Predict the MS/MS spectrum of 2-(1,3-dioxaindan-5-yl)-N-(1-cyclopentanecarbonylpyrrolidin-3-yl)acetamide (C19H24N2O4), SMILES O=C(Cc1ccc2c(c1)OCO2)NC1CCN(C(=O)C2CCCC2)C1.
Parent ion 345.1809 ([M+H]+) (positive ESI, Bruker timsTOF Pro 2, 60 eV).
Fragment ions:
Tall (30-100%): 135.045 [C8H7O2+] | Medium (5-30%): 87.092 [C4H11N2+] 77.039 [C6H5+] 70.065 [C4H8N+] | Short (0-5%): 105.035 [C7H5O+] 79.055 [C6H7+] 69.070 [C5H9+]
Collision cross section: 186.7
